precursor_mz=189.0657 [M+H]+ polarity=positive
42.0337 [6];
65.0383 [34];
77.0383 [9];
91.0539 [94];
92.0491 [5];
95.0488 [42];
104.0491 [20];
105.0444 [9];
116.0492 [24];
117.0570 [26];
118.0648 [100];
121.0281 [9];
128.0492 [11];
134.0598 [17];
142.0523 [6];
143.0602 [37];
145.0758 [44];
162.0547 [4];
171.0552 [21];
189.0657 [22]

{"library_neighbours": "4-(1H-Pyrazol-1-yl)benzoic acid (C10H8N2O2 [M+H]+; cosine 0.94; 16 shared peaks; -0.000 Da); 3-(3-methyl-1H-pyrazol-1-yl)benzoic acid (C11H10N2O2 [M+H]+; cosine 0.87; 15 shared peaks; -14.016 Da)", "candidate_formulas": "C10H8N2O2 (-0.8 ppm), C7H12ClF3 (+2.5 ppm), C5H9ClN6 (+3.7 ppm)", "formula": "C10H8N2O2", "fragments": "145.0758 C9H9N2+, 143.0602 C9H7N2+, 95.0488 C6H7O+", "neutral_losses": "CO2 (carbon dioxide) to 145.0758; CH2O2 (formic acid (or H2O + CO)) to 143.0602", "smiles": "O=C(O)c1cccc(-n2cccn2)c1", "name": "3-(1H-pyrazol-1-yl)benzoic acid", "instrument": "Orbitrap ID-X", "collision_energy": "NCE 45"}
